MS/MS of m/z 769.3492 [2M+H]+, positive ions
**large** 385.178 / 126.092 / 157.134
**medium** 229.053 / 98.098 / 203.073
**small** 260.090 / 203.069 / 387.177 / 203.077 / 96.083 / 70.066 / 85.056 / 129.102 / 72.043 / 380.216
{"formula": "C19H21FN6O2", "fragments": "385.178 C19H22FN6O2+; 229.053 C11H6FN4O+; 157.134 C8H17N2O+; 126.092 C7H12NO+; 98.098 C6H12N+", "rdbe": "12", "name": "3-[1-(2-cyano-3-fluorophenyl)-1H-pyrazol-3-yl]-1-methyl-1-{4-oxa-1-azabicyclo[3.3.1]nonan-6-yl}urea", "smiles": "c1ccc(-n2ccc(NC(=O)N(C)C3CCN4CCOC3C4)n2)c(C#N)c1F", "instrument": "Bruker timsTOF Pro 2", "collision_energy": "60 eV", "ccs": "276.2"}
